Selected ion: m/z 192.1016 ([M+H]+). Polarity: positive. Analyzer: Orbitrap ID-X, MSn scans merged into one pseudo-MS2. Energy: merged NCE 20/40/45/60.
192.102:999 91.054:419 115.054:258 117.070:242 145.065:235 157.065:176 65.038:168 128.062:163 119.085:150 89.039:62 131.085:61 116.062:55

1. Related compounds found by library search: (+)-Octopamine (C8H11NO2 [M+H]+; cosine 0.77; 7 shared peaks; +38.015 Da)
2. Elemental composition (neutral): C11H13NO2
3. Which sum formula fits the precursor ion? C11H14NO2+
4. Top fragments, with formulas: 157.065 C11H9O+; 145.065 C10H9O+; 128.062 C10H8+; 119.085 C9H11+; 117.070 C9H9+; 115.054 C9H7+; 91.054 C7H7+; 89.039 C7H5+
5. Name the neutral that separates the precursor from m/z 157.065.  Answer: H5NO
6. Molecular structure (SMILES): O=C(O)c1ccc2c(c1)CCNCC2
